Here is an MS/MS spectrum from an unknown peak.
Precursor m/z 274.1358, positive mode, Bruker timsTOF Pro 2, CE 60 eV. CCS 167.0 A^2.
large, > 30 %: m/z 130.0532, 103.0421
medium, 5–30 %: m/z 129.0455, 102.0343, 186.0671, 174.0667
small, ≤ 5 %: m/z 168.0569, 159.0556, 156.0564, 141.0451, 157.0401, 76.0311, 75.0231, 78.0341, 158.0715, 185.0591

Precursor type [M+H]+; M(neutral) = 274.1358 - 1.0073 = 273.1285 Da.
Accurate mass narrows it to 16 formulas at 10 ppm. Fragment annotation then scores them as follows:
C15H16FN3O +2.9 ppm, 100%
C15H19N3S -5.3 ppm, 89%
C18H15N3 +7.1 ppm, 89%
In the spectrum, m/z 186.0671 is attributed to C10H8N3O+ from C15H16FN3O, which C18H15N3 cannot reproduce.
C15H16FN3O explains the most fragment signal, so it is taken as the formula (+2.9 ppm, 9 rings plus double bonds).
Interpretation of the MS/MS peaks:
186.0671 C10H8N3O+, loss of C5H9F
174.0667 C9H8N3O+, loss of C6H9F
Proposed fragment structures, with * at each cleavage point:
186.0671 *CNC(=O)c1ccnc2ccncc12
174.0667 *NC(=O)c1ccnc2ccncc12
Final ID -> O=C(NCCC1(F)CCC1)c1ccnc2ccncc12 | C15H16FN3O
